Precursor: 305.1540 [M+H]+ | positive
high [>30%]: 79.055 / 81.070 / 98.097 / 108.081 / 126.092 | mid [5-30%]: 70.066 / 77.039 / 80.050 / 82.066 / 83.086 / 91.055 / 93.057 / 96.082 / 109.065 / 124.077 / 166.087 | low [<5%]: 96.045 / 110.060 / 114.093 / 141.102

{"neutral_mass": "304.1457", "candidate_formulas": "C21H20O2 (+1.3 ppm), C13H24N2O4S (+3.4 ppm), C15H25ClO4 (+8.5 ppm); 29 CHNOPSFCl formulas within 10 ppm", "formula": "C13H24N2O4S", "fragments": "126.092 C7H12NO+, 108.081 C7H10N+, 98.097 C6H12N+, 96.082 C6H10N+, 82.066 C5H8N+, 81.070 C6H9+, 79.055 C6H7+, 70.066 C4H8N+", "smiles": "CC(C)CS(=O)(=O)CC(=O)N1CC(C(N)=O)CCC1C", "instrument": "Bruker timsTOF Pro 2", "collision_energy": "60 eV", "ccs": "167.6"}
